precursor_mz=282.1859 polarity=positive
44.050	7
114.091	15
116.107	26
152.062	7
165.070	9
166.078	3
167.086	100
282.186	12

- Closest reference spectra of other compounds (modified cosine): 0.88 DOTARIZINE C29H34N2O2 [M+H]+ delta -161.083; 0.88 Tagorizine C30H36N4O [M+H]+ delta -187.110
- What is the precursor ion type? [M+H]+
- Formulas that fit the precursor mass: C19H23NO (+2.3 ppm), C9H24FN7S (-4.2 ppm), C11H27N3O3S (+4.7 ppm); 6 CHNOPSFCl formulas within 5 ppm
- Elemental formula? C19H23NO
- Ion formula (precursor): C19H24NO+
- Known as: diphenylpyraline
- Report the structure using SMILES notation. CN1CCC(OC(c2ccccc2)c2ccccc2)CC1
- Instrument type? Orbitrap ID-X
- Which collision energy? 45% (normalized)
